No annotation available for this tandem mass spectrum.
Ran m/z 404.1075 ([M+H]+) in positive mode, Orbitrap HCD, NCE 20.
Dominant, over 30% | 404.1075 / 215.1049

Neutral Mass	403.1002
Precursor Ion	C19H19FN3O4S+
Formula	C19H18FN3O4S
Rdbe	12
Groups	methoxy; aniline nitrogen; sulfonamide; benzene ring; aryl fluoride
Smiles	COc1ccc(-c2ccc(C)c(NS(=O)(=O)c3ccc(OC)c(F)c3)c2)nn1
